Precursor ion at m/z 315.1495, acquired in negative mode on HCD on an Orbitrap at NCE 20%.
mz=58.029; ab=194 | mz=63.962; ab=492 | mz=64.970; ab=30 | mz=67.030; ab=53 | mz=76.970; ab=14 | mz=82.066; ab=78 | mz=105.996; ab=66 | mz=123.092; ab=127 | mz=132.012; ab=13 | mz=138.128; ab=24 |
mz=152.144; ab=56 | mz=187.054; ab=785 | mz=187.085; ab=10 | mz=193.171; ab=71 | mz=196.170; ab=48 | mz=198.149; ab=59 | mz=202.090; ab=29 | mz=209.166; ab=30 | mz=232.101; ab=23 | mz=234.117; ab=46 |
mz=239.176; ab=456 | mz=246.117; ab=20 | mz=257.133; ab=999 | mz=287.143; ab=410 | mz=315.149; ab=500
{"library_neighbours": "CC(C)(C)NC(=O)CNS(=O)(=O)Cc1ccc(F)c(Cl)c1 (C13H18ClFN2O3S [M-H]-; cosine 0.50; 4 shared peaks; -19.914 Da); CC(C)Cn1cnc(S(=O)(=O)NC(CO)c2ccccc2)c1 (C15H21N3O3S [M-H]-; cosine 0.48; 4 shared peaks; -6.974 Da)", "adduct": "[M-H]-", "formula": "C13H24N4O3S", "precursor_ion": "C13H23N4O3S-", "fragments": "234.117 C10H20NO3S-; 152.144 C10H18N-; 105.996 C2H4NO2S-; 82.066 C5H8N-; 67.030 C3H3N2-; 64.970 HO2S-; 63.962 O2S-", "groups": "sulfonamide", "smiles": "n1nc(S(=O)(=O)NC2CCOC(C(CC)CC)C2)cn1C"}
